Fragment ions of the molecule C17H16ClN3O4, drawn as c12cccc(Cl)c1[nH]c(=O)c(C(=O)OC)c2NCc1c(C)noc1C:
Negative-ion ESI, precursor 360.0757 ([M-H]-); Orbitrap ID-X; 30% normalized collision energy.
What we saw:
176.035: 0.04
217.016: 0.06
218.996: 0.81
233.011: 0.04
245.011: 0.18
251.022: 0.13
259.027: 0.51
286.038: 0.10
287.022: 0.76
300.053: 0.43
301.038: 0.04
328.048: 1.00
